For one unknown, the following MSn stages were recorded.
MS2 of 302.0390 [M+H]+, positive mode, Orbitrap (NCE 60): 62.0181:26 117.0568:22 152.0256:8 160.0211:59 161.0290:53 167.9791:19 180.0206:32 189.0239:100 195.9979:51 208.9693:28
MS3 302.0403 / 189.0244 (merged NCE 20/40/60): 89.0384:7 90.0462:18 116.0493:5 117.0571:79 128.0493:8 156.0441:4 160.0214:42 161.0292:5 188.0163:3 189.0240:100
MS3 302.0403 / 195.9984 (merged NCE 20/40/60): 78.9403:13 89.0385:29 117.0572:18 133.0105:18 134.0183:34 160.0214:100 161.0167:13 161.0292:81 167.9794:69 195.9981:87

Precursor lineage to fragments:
C16H13ClNOS+, minus C6H6Cl gives C10H7NOS+
C16H13ClNOS+, minus C7H6O gives C9H7ClNS+
Formula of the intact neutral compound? C16H12ClNOS. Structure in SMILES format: Cn1c(=O)c(Sc2ccccc2)c(Cl)c2ccccc21.
